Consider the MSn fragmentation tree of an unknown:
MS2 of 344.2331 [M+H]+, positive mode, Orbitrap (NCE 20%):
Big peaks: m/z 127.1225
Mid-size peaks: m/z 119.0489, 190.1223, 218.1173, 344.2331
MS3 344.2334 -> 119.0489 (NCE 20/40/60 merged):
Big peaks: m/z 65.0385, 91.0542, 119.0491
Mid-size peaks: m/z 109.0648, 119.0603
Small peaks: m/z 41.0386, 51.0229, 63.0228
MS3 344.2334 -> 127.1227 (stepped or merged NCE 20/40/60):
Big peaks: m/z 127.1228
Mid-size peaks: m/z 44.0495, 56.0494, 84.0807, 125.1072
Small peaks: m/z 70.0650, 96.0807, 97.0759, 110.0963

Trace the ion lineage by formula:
C20H30N3O2+ -(C12H23N3O)-> C8H7O+
C20H30N3O2+ -(C13H15NO2)-> C7H15N2+
- Which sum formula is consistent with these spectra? C20H29N3O2
- Annotated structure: C1C2CCCN2CCN1C(=O)C(NC(=O)c1ccc(C)cc1)C(C)C
